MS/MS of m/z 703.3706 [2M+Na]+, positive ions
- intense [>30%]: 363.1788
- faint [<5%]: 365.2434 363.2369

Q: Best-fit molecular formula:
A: C19H24N4O2
Q: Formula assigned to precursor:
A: C38H48N8NaO4+
Q: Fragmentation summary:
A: 363.1788 C19H24N4NaO2+
Q: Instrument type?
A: Bruker timsTOF Pro 2
Q: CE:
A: stepped 20/40/60 eV
Q: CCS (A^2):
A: 254.0
